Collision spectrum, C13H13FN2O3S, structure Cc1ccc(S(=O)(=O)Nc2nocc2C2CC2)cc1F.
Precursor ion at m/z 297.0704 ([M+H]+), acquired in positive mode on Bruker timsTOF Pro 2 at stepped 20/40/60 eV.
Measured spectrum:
(78.034,0.03) (80.050,0.03) (83.029,0.30) (89.039,0.03) (95.061,0.27) (108.045,0.15) (109.045,1.00) (123.056,0.03) (124.061,0.07) (137.051,0.07) (173.007,0.21) (297.071,0.16)
CCS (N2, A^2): 162.6
